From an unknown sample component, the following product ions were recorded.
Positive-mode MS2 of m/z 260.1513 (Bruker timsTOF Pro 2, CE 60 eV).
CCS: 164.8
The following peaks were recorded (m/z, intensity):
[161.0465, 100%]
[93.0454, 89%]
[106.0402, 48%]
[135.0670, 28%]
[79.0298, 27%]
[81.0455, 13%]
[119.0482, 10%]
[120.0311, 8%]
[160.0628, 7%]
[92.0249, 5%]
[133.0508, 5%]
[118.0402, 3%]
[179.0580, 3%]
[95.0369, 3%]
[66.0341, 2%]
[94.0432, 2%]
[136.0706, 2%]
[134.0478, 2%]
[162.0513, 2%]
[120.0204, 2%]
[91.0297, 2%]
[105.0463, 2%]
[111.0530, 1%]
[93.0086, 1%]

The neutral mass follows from [M+H]+ as 260.1513 - 1.0073 = 259.1440 Da.
Formula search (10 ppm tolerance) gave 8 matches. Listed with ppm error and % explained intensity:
C10H18FN5O2 -1.7 ppm, 72%
C13H17N5O +2.8 ppm, 98%
C11H22N3O2P -3.6 ppm, 79%
C12H22ClN3O -4.3 ppm, 47%
Fragments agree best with C13H17N5O, which has 8 rings plus double bonds and a +2.8 ppm error.
Proposed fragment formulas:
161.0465 C7H5N4O+, loss of C6H13N
160.0628 C7H6N5+, loss of C6H12O
135.0670 C6H7N4+, loss of C7H11NO
133.0508 C6H5N4+, loss of C7H13NO
118.0402 C6H4N3+, loss of C7H14N2O
This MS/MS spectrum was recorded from Cc1ccnc2nc(C(=O)NCC3CCCC3)nn12, which has the formula C13H17N5O.
